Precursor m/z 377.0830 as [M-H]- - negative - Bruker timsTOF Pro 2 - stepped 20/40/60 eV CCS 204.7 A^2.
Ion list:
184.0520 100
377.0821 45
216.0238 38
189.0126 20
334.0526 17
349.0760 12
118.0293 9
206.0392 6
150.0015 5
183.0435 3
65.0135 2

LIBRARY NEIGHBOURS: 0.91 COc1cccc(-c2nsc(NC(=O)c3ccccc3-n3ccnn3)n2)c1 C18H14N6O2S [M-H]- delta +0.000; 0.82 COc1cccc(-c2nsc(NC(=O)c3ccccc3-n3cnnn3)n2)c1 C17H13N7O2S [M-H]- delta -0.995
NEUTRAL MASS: 378.0899
FORMULA: C18H14N6O2S
FRAGMENTS: 216.0238 C10H6N3OS-; 206.0392 C9H8N3OS-; 189.0126 C9H5N2OS-; 118.0293 C7H4NO-
GROUPS: amide; methoxy; benzene ring
SMILES: COc1ccc(-c2nsc(NC(=O)c3ccccc3-n3ccnn3)n2)cc1
